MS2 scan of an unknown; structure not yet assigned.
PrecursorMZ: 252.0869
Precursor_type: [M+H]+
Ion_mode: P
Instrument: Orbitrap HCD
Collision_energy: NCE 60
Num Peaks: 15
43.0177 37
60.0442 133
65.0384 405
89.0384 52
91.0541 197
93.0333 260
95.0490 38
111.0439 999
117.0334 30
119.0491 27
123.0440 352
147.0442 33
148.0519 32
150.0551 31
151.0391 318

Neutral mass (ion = [M+H]+): 252.0869 - 1.0073 = 251.0796 Da.
Only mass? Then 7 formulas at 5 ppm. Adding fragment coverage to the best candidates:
C12H13NO5 +1.0 ppm, 100%
C10H15F2NO2S +1.9 ppm, 93%
C9H14FNO6 -3.6 ppm, 55%
C7H14ClN5O3 +4.4 ppm, 69%
Record: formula C12H13NO5; mass accuracy +1.0 ppm; RDBE 7; chosen by fragment support.
Identify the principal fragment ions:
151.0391 C8H7O3+, loss of C4H7NO2
123.0440 C7H7O2+, loss of C5H7NO3
95.0490 C6H7O+, loss of C6H7NO4
93.0333 C6H5O+, loss of C6H9NO4
91.0541 C7H7+, loss of C5H7NO5; benzyl/tropylium
89.0384 C7H5+, loss of C5H9NO5
65.0384 C5H5+, loss of C7H9NO5
60.0442 C2H6NO+, loss of C10H8O4
43.0177 C2H3O+, loss of C10H11NO4
Bond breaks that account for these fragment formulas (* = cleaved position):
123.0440 *c1ccc2c(c1)OCO2
60.0442 *NC(C)=O
It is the C12H13NO5 compound drawn as CC(=O)NC(CC(=O)O)c1ccc2c(c1)OCO2.
